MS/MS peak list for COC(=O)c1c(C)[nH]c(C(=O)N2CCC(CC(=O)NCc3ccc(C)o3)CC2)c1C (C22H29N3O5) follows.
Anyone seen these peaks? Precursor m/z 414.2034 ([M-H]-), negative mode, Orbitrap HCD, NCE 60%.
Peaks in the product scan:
41.998 36 CNO-
81.034 22 C5H5O-
93.034 15 C6H5O-
110.060 36 C6H8NO-
124.076 10 C7H10NO-
141.102 100 C7H13N2O-
152.071 58 C8H10NO2-
167.118 10 C9H15N2O-
177.066 9 C9H9N2O2-
195.076 62 C9H11N2O3-
221.092 23 C11H13N2O3-
235.144 54 C13H19N2O2-
